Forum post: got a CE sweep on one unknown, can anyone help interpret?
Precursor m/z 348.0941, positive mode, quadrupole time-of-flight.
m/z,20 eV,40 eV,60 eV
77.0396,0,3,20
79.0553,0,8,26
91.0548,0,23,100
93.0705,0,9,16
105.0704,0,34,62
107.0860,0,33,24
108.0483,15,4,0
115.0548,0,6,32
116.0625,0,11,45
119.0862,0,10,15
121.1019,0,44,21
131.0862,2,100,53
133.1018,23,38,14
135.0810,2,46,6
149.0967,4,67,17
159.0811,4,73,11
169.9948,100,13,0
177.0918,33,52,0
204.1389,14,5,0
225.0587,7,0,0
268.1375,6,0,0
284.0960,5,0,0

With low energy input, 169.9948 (C3H8NO3S2+) is the prominent product ion; with high energy input, 91.0548 (C7H7+) is.
By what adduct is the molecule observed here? [M+H]+
Which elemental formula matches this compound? C14H21NO5S2
Q: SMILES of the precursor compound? Cc1cc(C)c(S(=O)(=O)NCCS(C)=O)c(C)c1CC(=O)O
